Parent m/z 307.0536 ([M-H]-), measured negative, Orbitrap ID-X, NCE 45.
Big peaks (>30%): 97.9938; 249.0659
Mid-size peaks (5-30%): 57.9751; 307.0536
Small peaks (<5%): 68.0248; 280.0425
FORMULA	C17H12N2O2S
SMILES	O=C(Nc1nccs1)c1ccc(C(=O)c2ccccc2)cc1
NAME	4-benzoyl-N-(1,3-thiazol-2-yl)benzamide
